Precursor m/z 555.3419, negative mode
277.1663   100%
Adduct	[2M-H]-
Neutral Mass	278.1743
Formula	C14H22N4O2
Instrument	Bruker timsTOF Pro 2
Collision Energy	40 eV
Ccs	230.2
